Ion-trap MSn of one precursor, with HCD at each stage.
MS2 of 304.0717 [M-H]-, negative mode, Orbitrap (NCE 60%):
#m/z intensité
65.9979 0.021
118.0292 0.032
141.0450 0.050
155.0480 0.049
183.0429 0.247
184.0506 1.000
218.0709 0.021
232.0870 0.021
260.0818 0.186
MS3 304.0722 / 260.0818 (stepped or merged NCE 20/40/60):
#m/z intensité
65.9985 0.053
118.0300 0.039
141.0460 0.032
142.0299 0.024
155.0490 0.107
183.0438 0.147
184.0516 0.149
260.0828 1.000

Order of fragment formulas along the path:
C17H10N3O3-, minus CO2 gives C16H10N3O-
Chemical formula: C17H11N3O3. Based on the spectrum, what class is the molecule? Benzene and substituted derivatives / Benzoic acids and derivatives. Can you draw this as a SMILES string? O=C(O)c1cccc(Nc2ncnc3c2oc2ccccc23)c1.
